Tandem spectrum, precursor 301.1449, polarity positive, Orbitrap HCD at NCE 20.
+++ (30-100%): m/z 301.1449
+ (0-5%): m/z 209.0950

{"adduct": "[M+H]+", "formula": "C19H16N4", "rdbe": "14", "smiles": "c1cncc(CNc2cccc(-c3nc4ccccc4[nH]3)c2)c1"}
